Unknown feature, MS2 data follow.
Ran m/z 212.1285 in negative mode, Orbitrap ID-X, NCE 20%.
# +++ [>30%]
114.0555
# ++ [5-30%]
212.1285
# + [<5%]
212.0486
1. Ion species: [M-H]-
2. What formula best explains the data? C11H19NO3
3. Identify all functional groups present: carboxylic acid; amide; pyrrolidine
4. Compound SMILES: CC(C)(C)CC(=O)N1CCCC1C(=O)O
